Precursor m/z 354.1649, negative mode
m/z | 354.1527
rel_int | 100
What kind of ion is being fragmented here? [M-H]-. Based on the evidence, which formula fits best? C20H25N3OS. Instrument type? Orbitrap ID-X. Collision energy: merged NCE 20/45/60.
